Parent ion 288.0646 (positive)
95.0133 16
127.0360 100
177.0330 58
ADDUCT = [M+H]+
CANDIDATE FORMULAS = C8H15F2N3O2S2 (-0.2 ppm), C13H9F4NO2 (+1.3 ppm), C11H14FN3OS2 (+3.8 ppm); 45 CHNOPSFCl formulas within 10 ppm
FORMULA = C13H9F4NO2
FRAGMENTS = 95.0133 C5H3O2+
SMILES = C(F)(F)(F)C(NC(=O)c1ccco1)c1ccc(F)cc1
INSTRUMENT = Bruker timsTOF Pro 2
COLLISION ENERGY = 40 eV
CCS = 155.4
